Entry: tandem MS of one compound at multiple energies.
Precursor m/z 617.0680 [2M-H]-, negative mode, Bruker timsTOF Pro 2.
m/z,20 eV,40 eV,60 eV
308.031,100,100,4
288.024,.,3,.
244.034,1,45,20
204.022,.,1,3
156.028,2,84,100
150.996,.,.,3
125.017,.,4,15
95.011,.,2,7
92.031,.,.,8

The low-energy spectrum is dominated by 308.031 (C12H10ClF3NO3-), the high-energy spectrum by 156.028 (C4H5F3NO2-).
Interpreted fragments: 308.031 C12H10ClF3NO3-, 244.034 C11H9ClF2NO-, 156.028 C4H5F3NO2-. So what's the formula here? C12H11ClF3NO3. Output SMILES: O=C(O)CC(NC(=O)Cc1cccc(Cl)c1)C(F)(F)F.
